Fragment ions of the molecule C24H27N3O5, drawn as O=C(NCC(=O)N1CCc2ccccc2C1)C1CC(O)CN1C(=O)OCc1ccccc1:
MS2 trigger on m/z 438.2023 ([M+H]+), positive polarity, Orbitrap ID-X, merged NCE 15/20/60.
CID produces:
mz	intensity	assignment
91.0539	100	C7H7+
134.0962	49	C9H12N+
176.0706	7	C10H10NO2+
176.1070	15	C11H14NO+
224.1434	5
261.1232	5	C14H17N2O3+
281.1650	8
394.2121	5	C23H28N3O3+
